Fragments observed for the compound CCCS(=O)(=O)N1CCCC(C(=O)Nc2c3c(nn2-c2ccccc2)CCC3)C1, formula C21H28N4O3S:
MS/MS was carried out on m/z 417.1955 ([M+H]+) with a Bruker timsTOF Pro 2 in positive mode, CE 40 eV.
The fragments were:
strong (>30%): 200.119
medium (5-30%): 84.081 132.069 136.043 183.092 190.090 417.197
weak (<5%): 148.044 173.108 199.111 201.102 212.119 214.134 218.129 226.098
Collision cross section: 195.7
